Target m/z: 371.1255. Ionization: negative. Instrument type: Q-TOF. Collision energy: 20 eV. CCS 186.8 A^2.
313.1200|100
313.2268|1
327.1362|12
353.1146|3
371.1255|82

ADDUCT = [M-H]-
NEUTRAL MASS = 372.1321
CANDIDATE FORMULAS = C19H20N2O6 (+1.7 ppm), C18H25ClO6 (-3.2 ppm), C14H26F2N2O3S2 (-6.8 ppm), C15H22ClFN6S (+7.7 ppm); 111 CHNOPSFCl formulas within 10 ppm
FORMULA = C19H20N2O6
SMILES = O=C(O)COc1cccc(C(=O)NC2CCN(C(=O)c3ccoc3)CC2)c1
